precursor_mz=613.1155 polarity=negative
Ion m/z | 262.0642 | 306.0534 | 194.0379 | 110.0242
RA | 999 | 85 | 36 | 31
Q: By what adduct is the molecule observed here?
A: [2M-H]-
Q: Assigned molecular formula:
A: C15H14ClNO4
Q: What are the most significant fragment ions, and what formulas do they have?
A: 306.0534 C15H13ClNO4-; 262.0642 C14H13ClNO2-; 194.0379 C10H9ClNO-; 110.0242 C5H4NO2-
Q: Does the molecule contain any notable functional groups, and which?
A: carboxylic acid, amide, benzene ring, furan, aryl chloride
Q: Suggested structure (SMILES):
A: O=C(O)c1ccc(C(=O)NCCCc2ccccc2Cl)o1
Q: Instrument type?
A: Bruker timsTOF Pro 2
Q: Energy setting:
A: 40 eV
Q: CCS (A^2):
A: 240.7
